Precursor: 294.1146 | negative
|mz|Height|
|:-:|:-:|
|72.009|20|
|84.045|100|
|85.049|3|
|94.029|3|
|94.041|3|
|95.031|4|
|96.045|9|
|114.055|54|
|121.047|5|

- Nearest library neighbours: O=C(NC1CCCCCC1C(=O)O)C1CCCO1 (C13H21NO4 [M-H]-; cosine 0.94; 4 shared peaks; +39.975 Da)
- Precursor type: [M-H]-
- Neutral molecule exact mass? 295.1220
- Possible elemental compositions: C13H20F3NOS (+0.4 ppm), C15H18FNO4 (-0.4 ppm), C13H15F2N5O (-8.8 ppm); 26 CHNOPSFCl formulas within 10 ppm
- Formula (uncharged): C15H18FNO4
- Assign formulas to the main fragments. 121.047 C8H6F-; 114.055 C5H8NO2-; 96.045 C5H6NO-; 95.031 C6H4F-; 84.045 C4H6NO-; 72.009 C2H2NO2-
- Enter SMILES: O=C(O)C(CNC(=O)C1CCCO1)Cc1cccc(F)c1
- Instrument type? Bruker timsTOF Pro 2
- CE: 60 eV
- CCS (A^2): 180.8
